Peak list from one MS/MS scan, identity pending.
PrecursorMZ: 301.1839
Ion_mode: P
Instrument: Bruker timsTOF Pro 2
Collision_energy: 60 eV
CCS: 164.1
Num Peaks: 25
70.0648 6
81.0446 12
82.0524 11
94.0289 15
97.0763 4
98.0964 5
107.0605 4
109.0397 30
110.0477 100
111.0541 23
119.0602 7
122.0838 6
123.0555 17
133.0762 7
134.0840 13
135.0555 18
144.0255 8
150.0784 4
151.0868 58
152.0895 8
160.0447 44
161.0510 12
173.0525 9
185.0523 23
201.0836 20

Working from [M+H]+: M = 301.1839 - 1.0073 = 300.1766 Da.
Formula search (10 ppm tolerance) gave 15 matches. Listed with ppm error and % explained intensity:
C9H20N10O2 -1.5 ppm, 73%
C14H22F2N4O +1.5 ppm, 88%
C9H25FN6O2S +7.5 ppm, 28%
The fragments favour C14H22F2N4O (+1.5 ppm; RDBE 5).
Product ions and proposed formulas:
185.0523 C8H7F2N2O+, loss of C6H16N2
160.0447 C6H6F2N2O+, loss of C8H17N2
151.0868 C8H11N2O+, loss of C6H12F2N2
110.0477 C5H6N2O+, loss of C9H17F2N2
109.0397 C5H5N2O+, loss of C9H18F2N2
Substructures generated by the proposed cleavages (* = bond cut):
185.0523 *C(*)CNc1ccc(OC(F)F)cn1
160.0447 *Nc1ccc(OC(F)F)cn1
151.0868 *Oc1ccc(NCC(*)C)nc1
110.0477 *Nc1ccc(O*)cn1
Structure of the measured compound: 5-(difluoromethoxy)-N-[2-(4-methylpiperazin-1-yl)propyl]pyridin-2-amine, C14H22F2N4O, CC(CNc1ccc(OC(F)F)cn1)N1CCN(C)CC1.
